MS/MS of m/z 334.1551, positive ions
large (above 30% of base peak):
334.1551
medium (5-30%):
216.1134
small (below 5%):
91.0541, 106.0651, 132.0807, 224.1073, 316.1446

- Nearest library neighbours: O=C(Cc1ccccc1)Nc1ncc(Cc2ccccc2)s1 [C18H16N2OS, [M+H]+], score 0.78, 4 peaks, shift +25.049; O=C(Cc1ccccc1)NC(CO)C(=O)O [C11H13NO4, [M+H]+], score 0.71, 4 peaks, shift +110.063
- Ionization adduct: [M+H]+
- Candidate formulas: C20H19N3O2 (+0.3 ppm), C9H24FN5O5S (-1.2 ppm), C11H25ClFN3O5 (+3.4 ppm); 23 CHNOPSFCl formulas within 5 ppm
- Formula: C20H19N3O2
- Best-matching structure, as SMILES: Cc1ccc(Oc2ccc(N(C)C(=O)Cc3ccccc3)cc2)nn1
- MS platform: Orbitrap ID-X
- Which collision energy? NCE 20%
